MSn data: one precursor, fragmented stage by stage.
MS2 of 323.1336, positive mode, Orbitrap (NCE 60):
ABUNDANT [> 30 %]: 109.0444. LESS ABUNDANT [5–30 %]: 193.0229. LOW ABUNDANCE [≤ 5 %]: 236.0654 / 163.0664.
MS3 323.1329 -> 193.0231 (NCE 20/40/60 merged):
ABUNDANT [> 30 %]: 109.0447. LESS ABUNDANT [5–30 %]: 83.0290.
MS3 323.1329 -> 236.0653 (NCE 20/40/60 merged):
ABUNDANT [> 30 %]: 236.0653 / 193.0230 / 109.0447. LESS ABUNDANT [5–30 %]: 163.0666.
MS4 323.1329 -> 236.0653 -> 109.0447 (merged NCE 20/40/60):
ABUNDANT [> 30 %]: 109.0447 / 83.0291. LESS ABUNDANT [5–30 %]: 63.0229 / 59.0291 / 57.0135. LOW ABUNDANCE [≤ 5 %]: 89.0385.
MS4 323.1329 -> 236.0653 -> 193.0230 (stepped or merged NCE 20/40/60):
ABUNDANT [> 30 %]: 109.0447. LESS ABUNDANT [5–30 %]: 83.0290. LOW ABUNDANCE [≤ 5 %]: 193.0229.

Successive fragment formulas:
C15H20FN4OS+ -(C6H14N2O)-> C9H6FN2S+
C15H20FN4OS+ -(C4H9NO)-> C11H11FN3S+ -(C4H5N3S)-> C7H6F+
C15H20FN4OS+ -(C4H9NO)-> C11H11FN3S+ -(C2H5N)-> C9H6FN2S+
Name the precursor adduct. [M+H]+. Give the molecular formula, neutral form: C15H19FN4OS. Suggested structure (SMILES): CC(C)NC(=O)CN(C)c1nnc(Cc2ccc(F)cc2)s1.
